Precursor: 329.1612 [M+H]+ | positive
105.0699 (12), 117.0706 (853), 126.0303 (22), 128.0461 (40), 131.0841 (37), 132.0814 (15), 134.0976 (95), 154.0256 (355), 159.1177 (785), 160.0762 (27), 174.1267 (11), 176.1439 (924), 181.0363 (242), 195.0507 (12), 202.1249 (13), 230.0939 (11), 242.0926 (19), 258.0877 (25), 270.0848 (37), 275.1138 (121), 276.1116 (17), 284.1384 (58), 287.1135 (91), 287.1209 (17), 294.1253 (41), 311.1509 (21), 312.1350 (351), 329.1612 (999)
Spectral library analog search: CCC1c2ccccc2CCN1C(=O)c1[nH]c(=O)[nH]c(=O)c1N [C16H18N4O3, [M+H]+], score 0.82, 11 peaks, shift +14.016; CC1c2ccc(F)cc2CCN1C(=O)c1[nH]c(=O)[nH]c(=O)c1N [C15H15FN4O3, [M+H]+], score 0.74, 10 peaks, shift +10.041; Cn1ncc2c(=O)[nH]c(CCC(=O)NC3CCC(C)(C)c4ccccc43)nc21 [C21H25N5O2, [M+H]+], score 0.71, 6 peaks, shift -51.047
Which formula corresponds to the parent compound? C17H20N4O3
Formula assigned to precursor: C17H21N4O3+
Assign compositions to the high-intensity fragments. 312.1350 C17H18N3O3+, 275.1138 C13H15N4O3+, 181.0363 C6H5N4O3+, 176.1439 C12H18N+, 159.1177 C12H15+, 154.0256 C5H4N3O3+, 134.0976 C9H12N+, 117.0706 C9H9+
Structural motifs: amide; benzene ring; pyrimidine
Annotated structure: CCCC1c2ccccc2CCN1C(=O)c1[nH]c(=O)[nH]c(=O)c1N
MS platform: Bruker timsTOF Pro 2
Energy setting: 20 eV
Collision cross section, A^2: 175.9
